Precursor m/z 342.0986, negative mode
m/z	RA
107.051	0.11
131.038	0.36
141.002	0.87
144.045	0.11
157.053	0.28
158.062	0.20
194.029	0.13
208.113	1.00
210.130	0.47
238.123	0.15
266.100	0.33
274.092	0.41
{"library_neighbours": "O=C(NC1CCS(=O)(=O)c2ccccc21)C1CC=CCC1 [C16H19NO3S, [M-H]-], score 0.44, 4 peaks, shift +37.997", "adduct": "[M-H]-", "neutral_mass": "343.1054", "candidate_formulas": "C16H19F2NO3S (+1.5 ppm), C12H18FN7S2 (+2.8 ppm), C11H22FN3O4S2 (+6.7 ppm); 72 CHNOPSFCl formulas within 10 ppm", "formula": "C16H19F2NO3S", "precursor_ion": "C16H18F2NO3S-", "smiles": "O=C(NC1CCS(=O)(=O)c2ccccc21)C1(C(F)F)CCCC1", "instrument": "Bruker timsTOF Pro 2", "collision_energy": "40 eV", "ccs": "173.6"}
